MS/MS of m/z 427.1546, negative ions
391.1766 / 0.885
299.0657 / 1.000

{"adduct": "[M+Cl]-", "formula": "C22H24N4O3", "groups": "amide, methoxy, benzene ring, piperidine, pyrazole", "smiles": "COc1ccccc1CNC(=O)C1CCCN(C(=O)c2ccc3[nH]ncc3c2)C1", "instrument": "Orbitrap ID-X", "collision_energy": "15% (normalized)"}
